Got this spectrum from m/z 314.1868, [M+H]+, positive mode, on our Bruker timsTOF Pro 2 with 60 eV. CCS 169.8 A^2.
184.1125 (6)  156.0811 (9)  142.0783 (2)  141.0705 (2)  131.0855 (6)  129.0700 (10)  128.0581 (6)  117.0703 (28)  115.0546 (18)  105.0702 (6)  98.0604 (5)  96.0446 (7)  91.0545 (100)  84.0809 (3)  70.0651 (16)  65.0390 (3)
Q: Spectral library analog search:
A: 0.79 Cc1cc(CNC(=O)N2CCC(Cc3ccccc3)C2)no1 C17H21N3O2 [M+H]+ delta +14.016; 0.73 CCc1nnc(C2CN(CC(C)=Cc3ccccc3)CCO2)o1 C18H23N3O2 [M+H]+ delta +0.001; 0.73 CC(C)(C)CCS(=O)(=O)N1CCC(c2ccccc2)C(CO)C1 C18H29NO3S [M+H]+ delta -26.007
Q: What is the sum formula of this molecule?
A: C18H23N3O2
Q: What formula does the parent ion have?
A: C18H24N3O2+
Q: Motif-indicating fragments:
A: 91.0545 = benzyl/tropylium; 70.0651 = pyrrolinium (proline/pyrrolidine immonium)
Q: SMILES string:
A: Cc1ocnc1CNC(=O)N1CCCC1CCc1ccccc1
